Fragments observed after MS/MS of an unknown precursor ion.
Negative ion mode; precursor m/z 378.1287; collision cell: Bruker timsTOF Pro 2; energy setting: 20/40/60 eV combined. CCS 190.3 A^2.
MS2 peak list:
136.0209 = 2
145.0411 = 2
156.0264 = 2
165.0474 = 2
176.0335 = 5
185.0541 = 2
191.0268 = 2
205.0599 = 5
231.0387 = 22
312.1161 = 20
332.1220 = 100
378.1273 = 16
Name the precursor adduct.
[M+HCOO]-
Formula:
C14H18F3N3O3
Resolved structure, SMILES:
O=C(NCc1ccnc(OCC(F)(F)F)c1)NC1CC(CO)C1
Q: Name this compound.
3-[3-(hydroxymethyl)cyclobutyl]-1-{[2-(2,2,2-trifluoroethoxy)pyridin-4-yl]methyl}urea
